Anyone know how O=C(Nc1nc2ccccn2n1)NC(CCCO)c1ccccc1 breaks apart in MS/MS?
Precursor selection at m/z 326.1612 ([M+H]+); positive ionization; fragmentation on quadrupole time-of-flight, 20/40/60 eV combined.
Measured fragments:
91.055 34 C7H7+
93.045 3
115.055 4 C9H7+
116.063 7 C9H8+
129.070 6 C10H9+
131.086 56 C10H11+
135.067 45 C6H7N4+
161.047 94 C7H5N4O+
178.073 100 C7H8N5O+
CCS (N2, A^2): 178.7
